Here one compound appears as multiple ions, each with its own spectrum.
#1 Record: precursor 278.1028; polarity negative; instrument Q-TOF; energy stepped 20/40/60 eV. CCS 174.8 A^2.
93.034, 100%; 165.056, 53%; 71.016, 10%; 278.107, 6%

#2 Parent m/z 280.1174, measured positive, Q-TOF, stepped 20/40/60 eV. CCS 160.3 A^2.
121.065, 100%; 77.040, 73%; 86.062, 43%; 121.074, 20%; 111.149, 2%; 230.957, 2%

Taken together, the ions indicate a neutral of 279.1101 from 278.1028 as [M-H]-, 279.1101 from 280.1174 as [M+H]+.
Question: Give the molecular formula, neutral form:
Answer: C14H17NO5
Question: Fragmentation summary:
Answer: from the [M-H]- precursor, 93.034 C6H5O-
Question: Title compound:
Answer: 4-(2-phenoxypropanoyl)morpholine-3-carboxylic acid
Question: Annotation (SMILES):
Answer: O=C(O)C1COCCN1C(=O)C(C)Oc1ccccc1
